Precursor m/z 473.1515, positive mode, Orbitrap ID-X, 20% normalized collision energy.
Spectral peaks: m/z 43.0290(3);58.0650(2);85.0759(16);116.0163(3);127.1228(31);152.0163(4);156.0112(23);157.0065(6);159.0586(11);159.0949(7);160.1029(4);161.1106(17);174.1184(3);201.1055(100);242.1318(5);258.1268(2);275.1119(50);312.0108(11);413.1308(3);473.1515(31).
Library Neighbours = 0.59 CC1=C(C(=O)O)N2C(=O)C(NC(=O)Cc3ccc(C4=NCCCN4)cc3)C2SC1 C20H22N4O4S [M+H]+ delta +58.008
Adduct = [M+H]+
Formula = C19H28N4O6S2
Rdbe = 8
Class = Organoheterocyclic compounds > Lactams > Beta lactams
Smiles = C(OC(C)=O)C1=C(C(=O)O)N2C(=O)C(NC(=O)CSC(=NC(C)C)NC(C)C)C2SC1
Name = Cefathiamidine
